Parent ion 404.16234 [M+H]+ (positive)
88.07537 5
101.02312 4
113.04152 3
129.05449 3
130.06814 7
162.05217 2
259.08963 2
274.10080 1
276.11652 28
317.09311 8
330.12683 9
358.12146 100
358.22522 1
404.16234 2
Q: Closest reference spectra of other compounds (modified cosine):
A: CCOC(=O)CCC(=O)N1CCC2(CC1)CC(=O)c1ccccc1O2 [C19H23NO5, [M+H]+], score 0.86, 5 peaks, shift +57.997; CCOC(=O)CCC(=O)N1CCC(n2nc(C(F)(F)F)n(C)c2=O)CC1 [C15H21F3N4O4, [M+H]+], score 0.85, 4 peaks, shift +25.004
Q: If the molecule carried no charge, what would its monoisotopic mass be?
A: 403.1566
Q: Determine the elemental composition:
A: C20H25N3O4S
Q: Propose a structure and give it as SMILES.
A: CCOC(=O)CCC(=O)N1CCC(c2nnc(-c3ccccc3OC)s2)CC1
Q: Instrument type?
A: Orbitrap ID-X
Q: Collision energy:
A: NCE 30%
